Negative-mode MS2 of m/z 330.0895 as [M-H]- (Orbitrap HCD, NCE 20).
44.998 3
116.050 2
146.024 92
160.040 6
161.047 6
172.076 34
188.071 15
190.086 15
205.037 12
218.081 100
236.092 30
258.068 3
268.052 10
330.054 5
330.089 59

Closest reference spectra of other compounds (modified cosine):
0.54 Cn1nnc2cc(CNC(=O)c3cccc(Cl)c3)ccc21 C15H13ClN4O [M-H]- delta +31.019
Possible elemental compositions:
C13H19Cl2N5O (+0.3 ppm), C16H20ClF2NS (-1.6 ppm), C18H18ClNO3 (-2.2 ppm), C10H20Cl2FN5O2 (-3.1 ppm), C12H21F3NO2PS (-4.5 ppm); 36 CHNOPSFCl formulas within 5 ppm
Suggest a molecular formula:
C18H18ClNO3
Structure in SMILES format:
CCC(CO)NC(=O)c1ccccc1C(=O)c1ccc(Cl)cc1
